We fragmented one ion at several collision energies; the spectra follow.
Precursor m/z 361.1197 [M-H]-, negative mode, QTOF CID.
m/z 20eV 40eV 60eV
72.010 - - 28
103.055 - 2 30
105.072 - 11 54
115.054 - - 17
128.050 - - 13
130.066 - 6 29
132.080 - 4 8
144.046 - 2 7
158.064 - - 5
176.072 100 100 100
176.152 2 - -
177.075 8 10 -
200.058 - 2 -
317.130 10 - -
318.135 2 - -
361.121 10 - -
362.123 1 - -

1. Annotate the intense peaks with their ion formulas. 317.130 C20H17N2O2-; 176.072 C10H10NO2-; 130.066 C9H8N-; 128.050 C9H6N-; 115.054 C9H7-; 105.072 C8H9-; 103.055 C8H7-; 72.010 C2H2NO2-
2. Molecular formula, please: C21H18N2O4
3. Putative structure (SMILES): O=C(O)C1Cc2ccccc2CN1C(=O)Cc1coc(-c2ccccc2)n1
